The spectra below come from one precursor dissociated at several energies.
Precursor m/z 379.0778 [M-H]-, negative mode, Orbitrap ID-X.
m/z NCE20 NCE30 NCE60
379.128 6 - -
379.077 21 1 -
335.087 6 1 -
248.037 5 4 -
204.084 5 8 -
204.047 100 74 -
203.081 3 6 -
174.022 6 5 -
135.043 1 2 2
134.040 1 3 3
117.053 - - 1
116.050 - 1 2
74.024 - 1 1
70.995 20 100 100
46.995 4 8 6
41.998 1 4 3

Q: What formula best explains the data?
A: C17H20N2O4S2
Q: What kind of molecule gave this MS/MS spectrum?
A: Amino acids, peptides, and analogues
Q: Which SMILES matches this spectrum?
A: c1(-c2cccc(OC)c2)nc(C)c(C(=O)NC(CCSC)C(=O)O)s1
